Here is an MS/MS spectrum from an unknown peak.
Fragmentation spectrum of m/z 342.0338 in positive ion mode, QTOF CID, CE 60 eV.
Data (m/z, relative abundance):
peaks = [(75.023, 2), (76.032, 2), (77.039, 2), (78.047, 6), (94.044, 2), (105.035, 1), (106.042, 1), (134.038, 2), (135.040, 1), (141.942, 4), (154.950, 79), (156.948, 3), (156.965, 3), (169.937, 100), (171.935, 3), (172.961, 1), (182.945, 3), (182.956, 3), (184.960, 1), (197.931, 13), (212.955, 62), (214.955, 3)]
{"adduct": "[M+H]+", "precursor_ion": "C14H17BrNO4+", "diagnostic_ions": "77.039 = phenyl", "formula": "C14H16BrNO4", "rdbe": "7", "groups": "carboxylic acid, amide, methoxy, benzene ring, pyrrolidine, aryl bromide", "smiles": "COc1cc(Br)ccc1C(=O)N1CCC(C)(C(=O)O)C1", "name": "1-(4-bromo-2-methoxybenzoyl)-3-methylpyrrolidine-3-carboxylic acid"}
